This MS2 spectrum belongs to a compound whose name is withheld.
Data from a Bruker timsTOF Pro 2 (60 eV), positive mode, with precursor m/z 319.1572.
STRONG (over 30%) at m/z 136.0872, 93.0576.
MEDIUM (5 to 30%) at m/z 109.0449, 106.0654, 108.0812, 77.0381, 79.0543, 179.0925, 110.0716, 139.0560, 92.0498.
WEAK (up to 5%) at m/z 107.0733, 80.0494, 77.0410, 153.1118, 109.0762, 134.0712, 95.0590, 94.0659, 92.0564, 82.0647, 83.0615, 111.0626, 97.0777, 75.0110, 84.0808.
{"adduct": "[M+H]+", "formula": "C16H19FN4O2", "smiles": "COc1ccc(F)cc1CC(=O)NC1CCc2nnn(C)c2C1", "name": "2-(5-fluoro-2-methoxyphenyl)-N-(1-methyl-4,5,6,7-tetrahydro-1H-1,2,3-benzotriazol-6-yl)acetamide"}
